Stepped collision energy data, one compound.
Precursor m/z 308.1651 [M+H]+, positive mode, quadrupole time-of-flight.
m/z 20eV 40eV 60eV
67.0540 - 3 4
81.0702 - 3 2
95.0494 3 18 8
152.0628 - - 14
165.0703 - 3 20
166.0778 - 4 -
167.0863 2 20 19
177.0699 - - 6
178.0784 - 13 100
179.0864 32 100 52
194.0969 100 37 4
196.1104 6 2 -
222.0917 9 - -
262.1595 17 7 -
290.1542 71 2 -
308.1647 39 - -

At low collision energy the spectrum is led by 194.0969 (C14H12N+); at high energy, 178.0784 (C14H10+) takes over.
fragments: 290.1542 C20H20NO+; 262.1595 C19H20N+; 194.0969 C14H12N+; 179.0864 C14H11+; 178.0784 C14H10+; 167.0863 C13H11+; 165.0703 C13H9+; 152.0628 C12H8+
formula: C20H21NO2
smiles: C1c2ccccc2-c2ccccc2CN1C(=O)C1(O)CCCC1
